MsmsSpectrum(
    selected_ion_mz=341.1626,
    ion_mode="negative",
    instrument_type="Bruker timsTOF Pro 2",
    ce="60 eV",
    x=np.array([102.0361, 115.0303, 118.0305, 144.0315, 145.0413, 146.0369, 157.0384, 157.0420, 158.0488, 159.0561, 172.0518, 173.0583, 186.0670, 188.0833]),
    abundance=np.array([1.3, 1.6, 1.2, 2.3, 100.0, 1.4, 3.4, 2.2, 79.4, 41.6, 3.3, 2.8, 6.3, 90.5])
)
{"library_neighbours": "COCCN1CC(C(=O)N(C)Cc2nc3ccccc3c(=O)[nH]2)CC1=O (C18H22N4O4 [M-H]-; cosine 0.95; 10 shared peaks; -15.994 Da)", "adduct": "[M-H]-", "candidate_formulas": "C15H31FO3S2 (0.0 ppm), C18H22N4O3 (+2.0 ppm), C14H27FO8 (+2.6 ppm), C15H26N4O3S (-7.8 ppm), C16H21F3N4O (+9.1 ppm); 48 CHNOPSFCl formulas within 10 ppm", "formula": "C18H22N4O3", "fragments": "188.0833 C10H10N3O-, 186.0670 C10H8N3O-, 172.0518 C9H6N3O-, 159.0561 C9H7N2O-, 158.0488 C9H6N2O-, 145.0413 C8H5N2O-", "smiles": "CC(C)N1CC(C(=O)N(C)Cc2nc3ccccc3c(=O)[nH]2)CC1=O"}
